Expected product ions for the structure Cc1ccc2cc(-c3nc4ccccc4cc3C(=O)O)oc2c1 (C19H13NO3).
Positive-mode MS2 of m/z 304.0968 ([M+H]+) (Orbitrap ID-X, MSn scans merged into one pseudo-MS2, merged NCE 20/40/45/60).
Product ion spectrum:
200.0619:8 202.0776:15 228.0807:29 229.0886:29 230.0964:86 258.0913:100 286.0862:35 304.0968:88
